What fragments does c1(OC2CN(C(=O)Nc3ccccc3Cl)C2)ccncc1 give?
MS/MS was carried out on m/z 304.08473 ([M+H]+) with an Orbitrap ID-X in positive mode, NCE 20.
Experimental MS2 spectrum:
large	56.04939 [C3H6N+]; 96.04421 [C5H6NO+]; 209.04752 [C10H10ClN2O+]
medium	304.08459 [C15H15ClN3O2+]
